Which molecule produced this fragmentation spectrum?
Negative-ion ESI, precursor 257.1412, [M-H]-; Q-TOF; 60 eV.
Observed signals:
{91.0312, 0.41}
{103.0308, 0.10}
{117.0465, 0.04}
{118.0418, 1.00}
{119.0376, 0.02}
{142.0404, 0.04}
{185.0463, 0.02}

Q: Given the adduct [M-H]-, what is the neutral mass? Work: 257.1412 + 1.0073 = 258.1485 Da.
formula_candidates=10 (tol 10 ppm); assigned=C14H18N4O; error=+1.6 ppm; rdbe=8
Main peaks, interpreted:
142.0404 C8H4N3-, loss of C6H13NO
118.0418 C6H4N3-, loss of C8H13NO
117.0465 C7H5N2-, loss of C7H12N2O
103.0308 C6H3N2-, loss of C8H14N2O
91.0312 C5H3N2-, loss of C9H14N2O
Suggested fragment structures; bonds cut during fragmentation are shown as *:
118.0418 *Nc1ccc(C#N)nc1
103.0308 *c1ccc(C#N)nc1
91.0312 *Nc1ccc(*)nc1
Spectrum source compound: CC(C)(C)N1CC(Nc2ccc(C#N)nc2)CC1=O, C14H18N4O.
